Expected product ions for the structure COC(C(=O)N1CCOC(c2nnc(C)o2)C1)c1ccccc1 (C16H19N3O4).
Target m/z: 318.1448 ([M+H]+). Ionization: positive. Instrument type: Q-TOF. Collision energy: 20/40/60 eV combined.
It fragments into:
strong (>30%): 132.0449 [C8H6NO+] 174.0928 [C11H12NO+] 258.1244 [C14H16N3O2+] 286.1180 [C15H16N3O3+]
medium (5-30%): 77.0381 [C6H5+] 91.0546 [C7H7+] 104.0495 [C7H6N+] 105.0335 [C7H5O+] 131.0493 [C9H7O+] 202.0873 [C12H12NO2+]
weak (<5%): 117.0545 121.0655 [C8H9O+] 146.0589 [C9H8NO+] 160.0766 [C10H10NO+] 260.1248
CCS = 169.5
